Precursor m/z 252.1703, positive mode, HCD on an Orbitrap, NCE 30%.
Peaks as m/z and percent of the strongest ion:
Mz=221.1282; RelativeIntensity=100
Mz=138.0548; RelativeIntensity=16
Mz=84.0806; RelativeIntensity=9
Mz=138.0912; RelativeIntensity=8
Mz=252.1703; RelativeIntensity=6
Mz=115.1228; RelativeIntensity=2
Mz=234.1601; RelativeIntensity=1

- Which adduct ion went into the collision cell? [M+H]+
- So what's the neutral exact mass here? 251.1634
- Molecular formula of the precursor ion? C13H22N3O2+
- Can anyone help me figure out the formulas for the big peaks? 221.1282 C12H17N2O2+, 138.0912 C8H12NO+, 138.0548 C7H8NO2+, 84.0806 C5H10N+
- What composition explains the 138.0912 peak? C8H12NO+
- Losses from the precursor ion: CH5N (methylamine) to 221.1282
- Which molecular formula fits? C13H21N3O2
- What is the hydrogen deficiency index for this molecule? 5
- What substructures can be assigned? amide, secondary amine, pyrrolidine
- Which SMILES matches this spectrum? CNCC1CCCN1C(=O)CCc1cc(C)on1
